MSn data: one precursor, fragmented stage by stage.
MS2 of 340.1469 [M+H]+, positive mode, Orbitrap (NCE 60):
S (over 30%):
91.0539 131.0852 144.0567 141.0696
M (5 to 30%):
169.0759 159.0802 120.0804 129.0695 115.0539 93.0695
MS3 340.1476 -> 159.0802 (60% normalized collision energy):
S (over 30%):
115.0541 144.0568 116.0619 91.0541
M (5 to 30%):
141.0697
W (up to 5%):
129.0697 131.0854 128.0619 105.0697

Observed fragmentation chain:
C19H22N3OS+ -(C8H11N3S)-> C11H11O+
Elemental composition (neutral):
C19H21N3OS
Q: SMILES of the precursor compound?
Cc1ccc(C2CC2C(=O)NNC(=S)NCc2ccccc2)cc1
Assigned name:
N-benzyl-2-{[2-(4-methylphenyl)cyclopropyl]carbonyl}hydrazinecarbothioamide
